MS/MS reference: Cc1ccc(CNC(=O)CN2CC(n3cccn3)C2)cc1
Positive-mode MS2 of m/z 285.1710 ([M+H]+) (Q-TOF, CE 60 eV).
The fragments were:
77.039 38 C6H5+
79.055 33 C6H7+
103.055 28 C8H7+
105.070 100 C8H9+
